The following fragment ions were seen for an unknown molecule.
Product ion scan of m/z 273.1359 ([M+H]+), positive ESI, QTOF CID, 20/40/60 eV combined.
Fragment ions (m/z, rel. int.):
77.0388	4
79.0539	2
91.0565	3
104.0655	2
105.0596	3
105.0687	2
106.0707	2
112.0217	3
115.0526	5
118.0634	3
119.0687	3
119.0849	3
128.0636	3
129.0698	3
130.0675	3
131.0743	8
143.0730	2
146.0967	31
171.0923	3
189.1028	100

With [M+H]+ as the ion type, we get M = 273.1359 - 1.0073 = 272.1286.
Mass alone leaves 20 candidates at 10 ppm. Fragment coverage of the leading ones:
C14H16N4O2 +4.8 ppm, 86%
C9H14F2N8 -8.5 ppm, 85%
C9H16F4N4O +9.6 ppm, 82%
C14H16N4O2 and C9H14F2N8 explain the fragments about equally well. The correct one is C14H16N4O2 (+4.8 ppm, RDBE 9).
Fragment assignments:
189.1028 C11H13N2O+, loss of C3H4N2O
146.0967 C10H12N+, loss of C4H5N3O2
131.0743 C9H9N+, loss of C5H8N3O2
129.0698 C10H9+, loss of C4H8N4O2
77.0388 C6H5+, loss of C8H12N4O2; phenyl
Likely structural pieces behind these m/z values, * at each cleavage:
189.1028 *C(C)Nc1ccc2c(c1)C(=O)NCC2
Pretty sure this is Cc1noc(C(C)Nc2ccc3c(c2)C(=O)NCC3)n1 - formula checks out as C14H16N4O2.
